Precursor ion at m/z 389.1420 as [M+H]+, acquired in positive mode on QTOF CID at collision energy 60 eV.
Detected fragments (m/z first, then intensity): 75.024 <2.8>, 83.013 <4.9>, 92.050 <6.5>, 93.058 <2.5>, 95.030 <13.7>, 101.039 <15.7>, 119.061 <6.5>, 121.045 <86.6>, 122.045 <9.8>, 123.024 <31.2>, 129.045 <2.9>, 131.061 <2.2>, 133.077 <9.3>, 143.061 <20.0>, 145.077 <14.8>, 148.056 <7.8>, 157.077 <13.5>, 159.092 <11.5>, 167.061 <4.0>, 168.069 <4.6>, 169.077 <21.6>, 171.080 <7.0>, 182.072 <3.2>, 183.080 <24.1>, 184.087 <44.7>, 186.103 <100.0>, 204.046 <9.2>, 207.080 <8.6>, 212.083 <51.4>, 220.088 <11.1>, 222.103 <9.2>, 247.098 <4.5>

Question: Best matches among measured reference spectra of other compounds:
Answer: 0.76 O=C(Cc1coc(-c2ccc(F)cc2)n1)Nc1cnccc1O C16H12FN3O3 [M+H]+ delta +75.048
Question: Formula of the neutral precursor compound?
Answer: C22H17FN4O2
Question: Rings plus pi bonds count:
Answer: 16
Question: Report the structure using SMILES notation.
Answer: O=C(Cc1coc(-c2ccc(F)cc2)n1)Nc1ccccc1Nc1ccncc1
Question: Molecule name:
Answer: 2-[2-(4-fluorophenyl)-1,3-oxazol-4-yl]-N-{2-[(pyridin-4-yl)amino]phenyl}acetamide
